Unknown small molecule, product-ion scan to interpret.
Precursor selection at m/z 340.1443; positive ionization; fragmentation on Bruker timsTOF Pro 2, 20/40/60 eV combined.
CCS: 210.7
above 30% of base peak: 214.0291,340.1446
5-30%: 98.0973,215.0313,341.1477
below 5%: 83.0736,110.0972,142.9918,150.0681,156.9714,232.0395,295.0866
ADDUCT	[M+H]+
NEUTRAL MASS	339.1365
PRECURSOR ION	C14H22N5O3S+
FRAGMENTS	214.0291 C7H8N3O3S+; 110.0972 C7H12N+; 98.0973 C6H12N+
FORMULA	C14H21N5O3S
RDBE	7
GROUPS	amide, tertiary amine, sulfonamide, piperidine, pyrrolidine, pyrazole
SMILES	CN(C)C1C2CN(C(=O)c3cc4n(n3)CCN(C)S4(=O)=O)CC21
